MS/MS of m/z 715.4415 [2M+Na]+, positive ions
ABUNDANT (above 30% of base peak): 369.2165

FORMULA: C20H30N2O3
INSTRUMENT: Bruker timsTOF Pro 2
COLLISION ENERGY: 60 eV
CCS: 278.8
